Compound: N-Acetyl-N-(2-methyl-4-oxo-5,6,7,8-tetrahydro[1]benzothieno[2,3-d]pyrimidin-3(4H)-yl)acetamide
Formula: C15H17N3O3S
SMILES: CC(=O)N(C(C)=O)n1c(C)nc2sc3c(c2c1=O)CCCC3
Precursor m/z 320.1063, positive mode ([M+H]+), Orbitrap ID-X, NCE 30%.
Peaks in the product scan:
# m/e  relative abundance
278.096  999
236.085  45
221.074  138
219.059  96
